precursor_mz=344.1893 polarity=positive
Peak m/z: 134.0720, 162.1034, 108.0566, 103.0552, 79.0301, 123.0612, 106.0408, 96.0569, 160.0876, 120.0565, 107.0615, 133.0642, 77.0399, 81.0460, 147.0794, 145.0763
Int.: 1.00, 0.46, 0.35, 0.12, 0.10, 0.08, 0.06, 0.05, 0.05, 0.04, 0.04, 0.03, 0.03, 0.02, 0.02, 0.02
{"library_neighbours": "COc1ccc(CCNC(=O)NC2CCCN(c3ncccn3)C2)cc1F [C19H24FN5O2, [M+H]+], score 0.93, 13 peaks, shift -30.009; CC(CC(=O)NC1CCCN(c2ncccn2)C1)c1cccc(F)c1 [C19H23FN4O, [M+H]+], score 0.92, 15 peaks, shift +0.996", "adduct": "[M+H]+", "candidate_formulas": "C20H26ClN3 (+1.5 ppm), C17H27ClFN3O (-1.9 ppm), C10H24ClF2N9 (+2.6 ppm), C18H22FN5O (+3.5 ppm); 35 CHNOPSFCl formulas within 10 ppm", "formula": "C18H22FN5O", "precursor_ion": "C18H23FN5O+", "groups": "urea; benzene ring; piperidine; pyrimidine; aryl fluoride", "name": "3-[2-(2-fluorophenyl)ethyl]-1-[1-(pyrimidin-2-yl)piperidin-3-yl]urea", "smiles": "O=C(NCCc1ccccc1F)NC1CCCN(c2ncccn2)C1", "instrument": "Bruker timsTOF Pro 2", "collision_energy": "60 eV", "ccs": "175.5"}
